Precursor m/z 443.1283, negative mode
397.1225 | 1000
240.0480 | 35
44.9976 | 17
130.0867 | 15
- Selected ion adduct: [M+HCOO]-
- Candidate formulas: C21H22N2O4S (+0.2 ppm), C20H24ClFO5 (+1.2 ppm), C16H29Cl2N2O3P (+2.0 ppm), C13H26F3O8P (-4.1 ppm); 85 CHNOPSFCl formulas within 5 ppm
- Elemental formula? C21H22N2O4S
- SMILES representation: O=C(C(c1ccccc1)n1sc2ccccc2c1=O)N1CC(CO)C(CO)C1
- MS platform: Orbitrap ID-X
- Collision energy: NCE 20
